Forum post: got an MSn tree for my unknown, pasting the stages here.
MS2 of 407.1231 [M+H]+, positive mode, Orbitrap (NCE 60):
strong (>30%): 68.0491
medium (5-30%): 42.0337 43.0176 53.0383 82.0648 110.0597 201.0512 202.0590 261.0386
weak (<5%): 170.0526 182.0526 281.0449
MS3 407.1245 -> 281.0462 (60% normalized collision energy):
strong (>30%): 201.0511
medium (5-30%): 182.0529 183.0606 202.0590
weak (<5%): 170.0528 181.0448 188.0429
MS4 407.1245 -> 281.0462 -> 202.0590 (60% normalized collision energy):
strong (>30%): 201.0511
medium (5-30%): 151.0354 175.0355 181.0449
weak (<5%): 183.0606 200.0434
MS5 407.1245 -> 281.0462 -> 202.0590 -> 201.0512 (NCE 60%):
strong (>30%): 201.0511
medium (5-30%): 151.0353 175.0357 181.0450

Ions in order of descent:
C20H21F2N2O3S+ -(C6H10N2O)-> C14H11F2O2S+ -(CH3O2S)-> C13H8F2+ -(H)-> C13H7F2+
formula: C20H20F2N2O3S
smiles: Cc1noc(C)c1CNC(c1cccc(S(C)(=O)=O)c1)c1cc(F)ccc1F
